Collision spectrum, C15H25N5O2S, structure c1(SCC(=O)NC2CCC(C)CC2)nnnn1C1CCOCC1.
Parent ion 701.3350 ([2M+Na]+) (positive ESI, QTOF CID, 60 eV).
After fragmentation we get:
strong (>30%): 134.095 [C7H13NNa+] 334.156 362.162 [C15H25N5NaO2S+]
medium (5-30%): 149.071 175.097 176.105 [C9H15NNaO+] 208.077 [C9H15NNaOS+] 235.088
weak (<5%): 135.092 136.110 [C7H15NNa+] 163.095 [C6H12N4Na+]
CCS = 275.7
